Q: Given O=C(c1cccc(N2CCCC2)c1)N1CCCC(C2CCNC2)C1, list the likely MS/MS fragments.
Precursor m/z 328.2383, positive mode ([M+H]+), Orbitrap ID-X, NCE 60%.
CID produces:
104.0491:4[C7H6N+] 118.0648:5[C8H8N+] 131.0726:4[C9H9N+] 146.0960:100[C10H12N+] 164.1067:40[C10H14NO+] 174.0911:39[C11H12NO+]
